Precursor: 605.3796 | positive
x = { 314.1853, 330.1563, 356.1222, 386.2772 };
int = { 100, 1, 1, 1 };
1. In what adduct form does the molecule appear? [2M+Na]+
2. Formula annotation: C16H25N3O2
3. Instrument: Bruker timsTOF Pro 2
4. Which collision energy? 20/40/60 eV combined
5. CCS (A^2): 263.0
